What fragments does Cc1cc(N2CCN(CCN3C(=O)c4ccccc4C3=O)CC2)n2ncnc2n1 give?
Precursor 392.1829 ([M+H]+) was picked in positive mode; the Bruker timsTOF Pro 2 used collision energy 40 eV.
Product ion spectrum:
strong (> 30 %) | 174.0558
medium (5–30 %) | 130.0303, 147.0448
weak (≤ 5 %) | 129.0344, 243.1136
